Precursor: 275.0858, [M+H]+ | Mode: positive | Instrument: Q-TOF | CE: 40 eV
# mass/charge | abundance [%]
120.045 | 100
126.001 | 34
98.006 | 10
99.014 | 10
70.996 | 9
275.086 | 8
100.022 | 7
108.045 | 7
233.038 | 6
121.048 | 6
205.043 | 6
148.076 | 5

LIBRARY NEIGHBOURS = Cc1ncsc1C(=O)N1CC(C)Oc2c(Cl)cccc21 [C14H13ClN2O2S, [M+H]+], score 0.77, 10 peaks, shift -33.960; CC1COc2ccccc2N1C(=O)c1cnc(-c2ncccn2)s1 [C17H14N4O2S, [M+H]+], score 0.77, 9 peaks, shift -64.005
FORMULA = C14H14N2O2S
RDBE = 9
SMILES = Cc1ncsc1C(=O)N1c2ccccc2OCC1C
